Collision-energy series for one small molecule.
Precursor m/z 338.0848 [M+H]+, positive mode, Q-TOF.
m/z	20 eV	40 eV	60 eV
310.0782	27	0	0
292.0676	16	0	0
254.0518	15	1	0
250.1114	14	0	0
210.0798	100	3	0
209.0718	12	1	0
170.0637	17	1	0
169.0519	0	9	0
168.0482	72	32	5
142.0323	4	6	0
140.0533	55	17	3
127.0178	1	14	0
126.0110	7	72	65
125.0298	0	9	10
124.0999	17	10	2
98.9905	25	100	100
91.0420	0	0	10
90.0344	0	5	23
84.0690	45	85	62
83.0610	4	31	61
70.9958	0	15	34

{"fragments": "210.0798 C10H13ClN3+, 126.0110 C6H5ClN+, 91.0420 C6H5N+, 90.0344 C6H4N+, 84.0690 C4H8N2+, 83.0610 C4H7N2+", "formula": "C14H16ClN5OS", "smiles": "C1CN(Cc2ccc(Cl)cn2)CCN1C(=O)c1snnc1C"}
